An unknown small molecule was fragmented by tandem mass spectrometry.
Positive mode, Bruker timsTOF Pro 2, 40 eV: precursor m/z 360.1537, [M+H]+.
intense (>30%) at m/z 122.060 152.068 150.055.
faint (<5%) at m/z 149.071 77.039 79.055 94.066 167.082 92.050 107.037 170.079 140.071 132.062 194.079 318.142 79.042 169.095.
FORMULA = C16H20F3N3O3
SMILES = COc1cccc(CC(=O)NC2CCC(C(F)(F)F)N(C(C)=O)C2)n1
